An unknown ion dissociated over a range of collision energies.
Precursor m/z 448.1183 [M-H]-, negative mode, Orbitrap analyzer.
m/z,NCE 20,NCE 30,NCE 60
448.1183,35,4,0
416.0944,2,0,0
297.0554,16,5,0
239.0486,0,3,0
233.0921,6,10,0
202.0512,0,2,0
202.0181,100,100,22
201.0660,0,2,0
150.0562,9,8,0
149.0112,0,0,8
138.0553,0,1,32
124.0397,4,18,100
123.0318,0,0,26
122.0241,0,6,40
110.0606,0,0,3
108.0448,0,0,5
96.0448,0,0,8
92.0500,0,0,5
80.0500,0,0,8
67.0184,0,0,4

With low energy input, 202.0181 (C7H8NO4S-) is the prominent product ion; with high energy input, 124.0397 (C6H6NO2-) is.
1. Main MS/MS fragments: 202.0181 C7H8NO4S-; 138.0553 C7H8NO2-; 124.0397 C6H6NO2-; 123.0318 C6H5NO2-; 122.0241 C6H4NO2-
2. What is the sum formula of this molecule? C20H23N3O7S
3. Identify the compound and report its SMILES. COC(=O)c1cc(S(=O)(=O)N2CCCC2C(=O)Nc2ccc3c(c2)OCCO3)cn1C
